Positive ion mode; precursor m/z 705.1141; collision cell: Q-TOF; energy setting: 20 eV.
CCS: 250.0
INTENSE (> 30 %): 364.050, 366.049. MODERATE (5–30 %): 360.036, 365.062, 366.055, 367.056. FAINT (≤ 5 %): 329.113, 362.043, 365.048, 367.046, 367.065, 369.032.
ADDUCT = [2M+Na]+
FORMULA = C15H20BrNO3
RDBE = 6
